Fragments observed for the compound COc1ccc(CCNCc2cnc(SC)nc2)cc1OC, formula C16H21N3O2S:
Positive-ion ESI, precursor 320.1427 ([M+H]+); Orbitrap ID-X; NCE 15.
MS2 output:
[139.032 [999] "C6H7N2S+"; 141.048 [86] "C6H9N2S+"; 165.091 [89] "C10H13O2+"; 230.118 [50]; 291.117 [36]; 303.116 [348] "C16H19N2O2S+"; 320.143 [207] "C16H22N3O2S+"]
